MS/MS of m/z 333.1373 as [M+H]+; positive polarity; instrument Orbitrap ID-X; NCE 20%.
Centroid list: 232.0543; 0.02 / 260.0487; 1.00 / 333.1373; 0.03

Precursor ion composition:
C16H21N4O2S+
Major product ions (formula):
260.0487 C12H10N3O2S+
Peak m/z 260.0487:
C12H10N3O2S+
Loss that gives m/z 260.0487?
C4H11N
Anyone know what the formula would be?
C16H20N4O2S
Structure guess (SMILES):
O=c1nc(SCC(=O)NC(C)(C)C)[nH]c(N)c1-c1ccccc1
